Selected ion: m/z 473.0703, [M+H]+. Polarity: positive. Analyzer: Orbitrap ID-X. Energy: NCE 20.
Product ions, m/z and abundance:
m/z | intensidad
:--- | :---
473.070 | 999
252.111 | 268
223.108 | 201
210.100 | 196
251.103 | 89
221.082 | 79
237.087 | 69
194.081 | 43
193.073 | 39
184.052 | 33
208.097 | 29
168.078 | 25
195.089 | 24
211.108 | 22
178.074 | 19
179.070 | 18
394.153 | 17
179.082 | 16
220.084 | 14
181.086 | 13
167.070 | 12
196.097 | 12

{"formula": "C22H21BrN2O5", "precursor_ion": "C22H22BrN2O5+", "groups": "amide; methoxy; benzene ring; aryl bromide", "name": "2-[(1-bromo-2-naphthyl)oxy]-N'-(2,4,5-trimethoxybenzylidene)acetohydrazide", "smiles": "COc1cc(OC)c(OC)cc1C=NNC(=O)COc1ccc2ccccc2c1Br"}
